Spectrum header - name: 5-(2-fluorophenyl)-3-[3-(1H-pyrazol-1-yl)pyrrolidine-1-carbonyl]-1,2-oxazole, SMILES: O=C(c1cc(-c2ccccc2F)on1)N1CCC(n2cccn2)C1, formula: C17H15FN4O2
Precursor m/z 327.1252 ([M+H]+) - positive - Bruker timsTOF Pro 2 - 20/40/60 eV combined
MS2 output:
96.044 31
107.030 15
123.025 87
134.041 28
164.083 71
190.031 100
259.088 61
327.125 78
Collision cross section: 174.7
